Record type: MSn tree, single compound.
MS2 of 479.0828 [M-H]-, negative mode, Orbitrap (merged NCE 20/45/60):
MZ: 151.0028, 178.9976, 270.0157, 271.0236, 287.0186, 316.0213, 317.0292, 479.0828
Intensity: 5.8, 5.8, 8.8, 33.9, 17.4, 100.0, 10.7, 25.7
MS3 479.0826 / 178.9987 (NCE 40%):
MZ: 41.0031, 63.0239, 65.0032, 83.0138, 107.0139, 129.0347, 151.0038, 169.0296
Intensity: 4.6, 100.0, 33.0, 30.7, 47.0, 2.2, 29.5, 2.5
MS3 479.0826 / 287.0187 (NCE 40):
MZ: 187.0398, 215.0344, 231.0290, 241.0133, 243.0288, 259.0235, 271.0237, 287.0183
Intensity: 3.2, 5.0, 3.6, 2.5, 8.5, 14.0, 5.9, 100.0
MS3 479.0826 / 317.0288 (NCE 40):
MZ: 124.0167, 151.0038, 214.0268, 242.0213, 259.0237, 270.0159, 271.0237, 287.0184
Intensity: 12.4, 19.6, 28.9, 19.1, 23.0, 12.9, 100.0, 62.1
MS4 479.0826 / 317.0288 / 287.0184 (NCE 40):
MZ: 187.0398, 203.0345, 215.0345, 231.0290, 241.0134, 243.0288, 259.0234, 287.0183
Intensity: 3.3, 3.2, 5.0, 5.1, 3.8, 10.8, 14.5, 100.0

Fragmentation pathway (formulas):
C21H19O13-, minus C7H12O6 gives C14H7O7-
C21H19O13-, minus C6H10O5 gives C15H9O8-, minus CH2O gives C14H7O7-
- Elemental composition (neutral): C21H20O13
- Chemotaxonomic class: Flavonoids / Flavonoid glycosides
- Enter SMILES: O=c1c(OC2OC(CO)C(O)C(O)C2O)c(-c2cc(O)c(O)c(O)c2)oc2cc(O)cc(O)c12
- Identify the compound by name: myricetin-3-O-hexoside
